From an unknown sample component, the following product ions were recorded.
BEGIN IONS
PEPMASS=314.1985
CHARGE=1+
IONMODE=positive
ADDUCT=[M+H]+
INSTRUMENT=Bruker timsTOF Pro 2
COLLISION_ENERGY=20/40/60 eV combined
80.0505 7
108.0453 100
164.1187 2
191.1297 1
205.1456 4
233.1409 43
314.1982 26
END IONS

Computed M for [M+H]+: 314.1985 - 1.0073 = 313.1912
10 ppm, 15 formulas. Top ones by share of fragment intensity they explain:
C14H24FN5O2 -0.6 ppm, 100%
C15H28N3O2P -2.2 ppm, 100%
C16H28ClN3O -2.8 ppm, 100%
C17H23N5O +3.1 ppm, 100%
C12H29FN3O3P -5.9 ppm, 99%
Tie-break: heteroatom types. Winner C17H23N5O (+3.1 ppm, RDBE 9); runner-up C14H24FN5O2 needs more element kinds.
With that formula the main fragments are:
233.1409 C12H17N4O+, loss of C5H7N
205.1456 C11H17N4+, loss of C6H7NO
108.0453 C6H6NO+, loss of C11H18N4
80.0505 C5H6N+, loss of C12H18N4O
Likely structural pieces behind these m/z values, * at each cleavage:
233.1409 *C(=O)N1CCN(c2cc(C3(C)CC3)n[nH]2)CC1
205.1456 *N1CCN(c2cc(C3(C)CC3)n[nH]2)CC1
108.0453 *C(=O)c1cccn1C
80.0505 *c1cccn1C
Compound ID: 1-(1-methyl-1H-pyrrole-2-carbonyl)-4-[3-(1-methylcyclopropyl)-1H-pyrazol-5-yl]piperazine; molecular formula C17H23N5O; SMILES Cn1cccc1C(=O)N1CCN(c2cc(C3(C)CC3)n[nH]2)CC1
